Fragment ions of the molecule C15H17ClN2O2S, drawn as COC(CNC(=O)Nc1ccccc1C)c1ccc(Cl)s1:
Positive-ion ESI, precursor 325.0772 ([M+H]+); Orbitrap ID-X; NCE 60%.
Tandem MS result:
M/Z:
159.9981 132.9871 130.9715 125.0291 124.0213 97.0103 91.0539 80.0491
I(rel):
0.20 0.13 0.03 1.00 0.15 0.09 0.04 0.17
